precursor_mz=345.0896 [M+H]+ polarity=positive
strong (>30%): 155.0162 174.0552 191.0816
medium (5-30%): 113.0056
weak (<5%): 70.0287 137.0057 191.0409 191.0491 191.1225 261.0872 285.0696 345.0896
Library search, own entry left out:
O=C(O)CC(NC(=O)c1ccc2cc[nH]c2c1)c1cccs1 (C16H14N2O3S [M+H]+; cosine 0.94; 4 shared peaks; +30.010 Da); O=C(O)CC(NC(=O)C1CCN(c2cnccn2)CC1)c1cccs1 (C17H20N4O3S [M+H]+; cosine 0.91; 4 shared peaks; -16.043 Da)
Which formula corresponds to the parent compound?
C17H16N2O4S
Annotated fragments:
191.0816 C10H11N2O2+, 174.0552 C10H8NO2+, 155.0162 C7H7O2S+
Groups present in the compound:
carboxylic acid; amide; lactam; benzene ring; thiophene
Tentative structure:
c1(C(=O)NC(CC(=O)O)c2cccs2)ccc2c(c1)CCC(=O)N2
Which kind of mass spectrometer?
Orbitrap ID-X
Energy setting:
15% (normalized)
